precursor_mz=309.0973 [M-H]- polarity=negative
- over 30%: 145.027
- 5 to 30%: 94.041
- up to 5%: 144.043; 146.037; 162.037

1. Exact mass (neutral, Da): 310.1041
2. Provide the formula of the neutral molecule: C14H13F3N4O
3. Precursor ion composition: C14H12F3N4O-
4. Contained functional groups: amide; benzene ring; trifluoromethyl
5. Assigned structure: c1cncc(NCCNC(=O)c2ccccc2C(F)(F)F)n1
6. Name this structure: N-{2-[(pyrazin-2-yl)amino]ethyl}-2-(trifluoromethyl)benzamide
7. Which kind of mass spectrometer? Bruker timsTOF Pro 2
8. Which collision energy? 40 eV
9. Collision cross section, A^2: 165.3
